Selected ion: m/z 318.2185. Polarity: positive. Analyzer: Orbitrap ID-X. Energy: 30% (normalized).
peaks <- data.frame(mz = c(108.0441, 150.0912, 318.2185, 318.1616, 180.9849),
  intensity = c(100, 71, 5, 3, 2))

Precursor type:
[M+H]+
Molecular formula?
C18H27N3O2
Precursor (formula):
C18H28N3O2+
The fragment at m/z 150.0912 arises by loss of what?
C9H16N2O
Tentative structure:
CCCOc1ccc(CN2CCC(NC(=O)C3CCC3)C2)cn1
Chemical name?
N-{1-[(6-PROPOXYPYRIDIN-3-YL)METHYL]PYRROLIDIN-3-YL}CYCLOBUTANECARBOXAMIDE
